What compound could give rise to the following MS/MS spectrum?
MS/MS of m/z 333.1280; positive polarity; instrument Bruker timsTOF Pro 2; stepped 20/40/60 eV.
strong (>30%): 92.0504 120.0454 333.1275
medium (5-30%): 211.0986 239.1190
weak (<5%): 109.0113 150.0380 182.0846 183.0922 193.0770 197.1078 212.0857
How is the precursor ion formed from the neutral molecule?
[M+H]+
State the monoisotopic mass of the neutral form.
332.1195
Formula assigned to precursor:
C17H21N2O3S+
Annotate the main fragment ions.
239.1190 C15H15N2O+, 120.0454 C7H6NO+, 92.0504 C6H6N+
Q: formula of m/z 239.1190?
C15H15N2O+
Which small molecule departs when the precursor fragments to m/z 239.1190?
C2H6O2S
Neutral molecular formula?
C17H20N2O3S
Total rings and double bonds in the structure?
9
Structural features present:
amide, benzene ring, pyridine
What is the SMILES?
CCN(C(=O)c1cncc(C)c1)c1ccccc1S(=O)(=O)CC
